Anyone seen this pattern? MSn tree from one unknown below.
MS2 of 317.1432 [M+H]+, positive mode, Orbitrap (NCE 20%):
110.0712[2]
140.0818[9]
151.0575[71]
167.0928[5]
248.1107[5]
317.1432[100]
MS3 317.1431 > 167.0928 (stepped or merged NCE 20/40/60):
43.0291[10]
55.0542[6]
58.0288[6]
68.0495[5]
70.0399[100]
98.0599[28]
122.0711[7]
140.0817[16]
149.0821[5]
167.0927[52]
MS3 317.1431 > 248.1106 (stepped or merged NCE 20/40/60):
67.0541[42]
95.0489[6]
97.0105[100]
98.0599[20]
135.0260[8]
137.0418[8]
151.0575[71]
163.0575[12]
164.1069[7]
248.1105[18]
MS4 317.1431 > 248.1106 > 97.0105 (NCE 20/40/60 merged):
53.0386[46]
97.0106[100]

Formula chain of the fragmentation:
C16H21N4OS+ -(C9H10S)-> C7H11N4O+
C16H21N4OS+ -(C2H3N3)-> C14H18NOS+ -(C9H13NO)-> C5H5S+
- From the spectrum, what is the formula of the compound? C16H20N4OS
- What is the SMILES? O=C(N1CC(Cn2cncn2)C1)C1(c2cccs2)CCCC1
